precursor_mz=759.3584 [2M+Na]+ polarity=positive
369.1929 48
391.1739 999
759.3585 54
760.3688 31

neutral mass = 368.1848
formula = C20H24N4O3
fragments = 391.1739 C20H24N4NaO3+
instrument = Bruker timsTOF Pro 2
collision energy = 20/40/60 eV combined
ccs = 255.2
